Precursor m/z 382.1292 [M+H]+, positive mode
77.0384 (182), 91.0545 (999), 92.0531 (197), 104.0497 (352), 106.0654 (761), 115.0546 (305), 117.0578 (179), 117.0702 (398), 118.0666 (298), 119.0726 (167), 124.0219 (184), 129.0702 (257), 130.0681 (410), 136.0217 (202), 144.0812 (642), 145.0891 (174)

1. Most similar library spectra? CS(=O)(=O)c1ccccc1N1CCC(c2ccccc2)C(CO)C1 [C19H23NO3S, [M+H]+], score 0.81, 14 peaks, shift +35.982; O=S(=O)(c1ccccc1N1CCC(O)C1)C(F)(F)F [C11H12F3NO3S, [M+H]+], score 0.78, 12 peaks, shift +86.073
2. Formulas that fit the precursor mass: C9H17ClF5N9 (+1.0 ppm), C14H25ClFN5S2 (-1.2 ppm), C19H21F2NO3S (+2.4 ppm), C12H21F5N3O3P (-5.6 ppm); 117 CHNOPSFCl formulas within 10 ppm
3. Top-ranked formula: C19H21F2NO3S
4. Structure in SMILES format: O=S(=O)(c1ccccc1N1CCC(c2ccccc2)C(CO)C1)C(F)F
5. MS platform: Bruker timsTOF Pro 2
6. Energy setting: 60 eV
7. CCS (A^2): 179.6
